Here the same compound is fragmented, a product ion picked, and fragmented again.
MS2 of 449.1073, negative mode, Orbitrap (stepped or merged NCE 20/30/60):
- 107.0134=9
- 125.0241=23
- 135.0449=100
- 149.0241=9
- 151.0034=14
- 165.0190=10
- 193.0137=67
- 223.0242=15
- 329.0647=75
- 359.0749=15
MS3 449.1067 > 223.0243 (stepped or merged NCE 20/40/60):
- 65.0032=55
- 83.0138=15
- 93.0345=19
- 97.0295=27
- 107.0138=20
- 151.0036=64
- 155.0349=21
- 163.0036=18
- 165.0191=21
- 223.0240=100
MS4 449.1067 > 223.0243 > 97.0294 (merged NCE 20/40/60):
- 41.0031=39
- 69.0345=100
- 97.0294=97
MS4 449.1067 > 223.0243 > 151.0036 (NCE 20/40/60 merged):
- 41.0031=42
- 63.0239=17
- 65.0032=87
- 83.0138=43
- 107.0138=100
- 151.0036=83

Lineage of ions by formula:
C21H21O11- -(C11H14O5)-> C10H7O6- -(C5H2O4)-> C5H5O2-
C21H21O11- -(C11H14O5)-> C10H7O6- -(C3H4O2)-> C7H3O4-
State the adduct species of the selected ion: [M-H]-. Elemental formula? C21H22O11. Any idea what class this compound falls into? Phenylpropanoids and polyketides > Flavonoids > Flavonoid glycosides. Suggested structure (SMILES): O=C1CC(c2ccc(O)c(O)c2)Oc2cc(O)c(C3OC(CO)C(O)C(O)C3O)c(O)c21. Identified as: 2-(3,4-dihydroxyphenyl)-5,7-dihydroxy-6-[3,4,5-trihydroxy-6-(hydroxymethyl)oxan-2-yl]-2,3-dihydrochromen-4-one.
